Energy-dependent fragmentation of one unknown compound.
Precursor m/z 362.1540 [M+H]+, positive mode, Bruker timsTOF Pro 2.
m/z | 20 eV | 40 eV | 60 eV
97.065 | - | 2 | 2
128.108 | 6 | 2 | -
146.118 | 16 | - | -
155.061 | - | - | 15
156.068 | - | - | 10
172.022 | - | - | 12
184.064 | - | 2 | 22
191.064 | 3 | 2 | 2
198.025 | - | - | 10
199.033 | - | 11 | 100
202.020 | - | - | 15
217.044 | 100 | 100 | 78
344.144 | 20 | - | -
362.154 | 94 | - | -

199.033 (C11H7N2S+) becomes the base peak at high energy, while 217.044 (C11H9N2OS+) holds that role at low energy.
{"formula": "C18H23N3O3S", "smiles": "Cc1cc(-c2ncccc2NC(=O)N(C)CC2(O)CCOCC2)cs1"}
